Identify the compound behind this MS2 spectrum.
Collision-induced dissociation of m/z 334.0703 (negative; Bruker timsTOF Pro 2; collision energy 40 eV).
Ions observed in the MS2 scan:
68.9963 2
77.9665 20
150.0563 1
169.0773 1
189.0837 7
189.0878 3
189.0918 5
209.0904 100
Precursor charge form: [M+HCOO]-
Suggest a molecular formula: C8H14F3N3O3S
Structure, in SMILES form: NS(=O)(=O)N1CCC(C(=O)NCC(F)(F)F)CC1
Give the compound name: 1-sulfamoyl-N-(2,2,2-trifluoroethyl)piperidine-4-carboxamide
